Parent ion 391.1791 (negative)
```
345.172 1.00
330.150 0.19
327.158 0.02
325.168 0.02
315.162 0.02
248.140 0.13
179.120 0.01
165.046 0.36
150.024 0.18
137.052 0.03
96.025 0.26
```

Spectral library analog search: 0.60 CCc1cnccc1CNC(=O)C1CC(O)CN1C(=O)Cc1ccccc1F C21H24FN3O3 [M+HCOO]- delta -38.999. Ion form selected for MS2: [M+HCOO]-. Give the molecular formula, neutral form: C18H23FN4O2. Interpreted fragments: 345.172 C18H22FN4O2-, 248.140 C13H18N3O2-, 150.024 C7H3FN2O-, 137.052 C7H6FN2-, 96.025 C5H3FN-. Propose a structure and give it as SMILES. C1CC(c2nn(CC)cc2C(=O)NC(C)c2cncc(F)c2)CCO1. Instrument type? Bruker timsTOF Pro 2. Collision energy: 40 eV. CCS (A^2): 199.3.
